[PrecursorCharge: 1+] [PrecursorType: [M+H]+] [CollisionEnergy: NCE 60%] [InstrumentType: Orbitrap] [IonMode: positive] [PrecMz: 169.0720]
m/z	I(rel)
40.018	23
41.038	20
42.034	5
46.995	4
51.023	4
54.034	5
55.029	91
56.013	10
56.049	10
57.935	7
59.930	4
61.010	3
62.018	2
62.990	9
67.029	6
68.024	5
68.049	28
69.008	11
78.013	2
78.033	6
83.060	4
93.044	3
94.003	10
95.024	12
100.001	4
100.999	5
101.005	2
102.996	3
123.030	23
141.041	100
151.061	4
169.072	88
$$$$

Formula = C6H8N4O2
Smiles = O=C(O)C1=NC2=NCCCN2N1
